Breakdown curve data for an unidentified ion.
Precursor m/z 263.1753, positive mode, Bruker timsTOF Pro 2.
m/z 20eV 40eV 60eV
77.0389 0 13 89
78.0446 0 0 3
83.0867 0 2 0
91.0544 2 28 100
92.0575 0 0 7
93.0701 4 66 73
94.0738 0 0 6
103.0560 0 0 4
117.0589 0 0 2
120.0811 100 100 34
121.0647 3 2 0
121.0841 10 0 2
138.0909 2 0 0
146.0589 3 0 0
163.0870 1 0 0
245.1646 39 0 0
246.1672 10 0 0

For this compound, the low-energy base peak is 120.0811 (C8H10N+) and the high-energy base peak is 91.0544 (C7H7+).
{"adduct": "[M+H]+", "formula": "C15H22N2O2", "smiles": "O=C(NCc1ccccc1CO)NCC1CCCC1"}
